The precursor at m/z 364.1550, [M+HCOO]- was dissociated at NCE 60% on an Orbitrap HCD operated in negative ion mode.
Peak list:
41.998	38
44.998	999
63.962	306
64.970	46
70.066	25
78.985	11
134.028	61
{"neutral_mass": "319.1566", "candidate_formulas": "C11H19F2N7O2 (-0.1 ppm), C13H25N3O4S (+0.7 ppm), C15H27Cl2N3 (-4.4 ppm), C18H22FNO3 (-4.9 ppm); 16 CHNOPSFCl formulas within 5 ppm", "formula": "C13H25N3O4S", "fragments": "134.028 C4H8NO2S-, 64.970 HO2S-, 63.962 O2S-, 41.998 CNO-", "rdbe": "3", "smiles": "C(CN1CCOCC1(C)C)NC(=O)N1CCS(=O)(=O)CC1"}
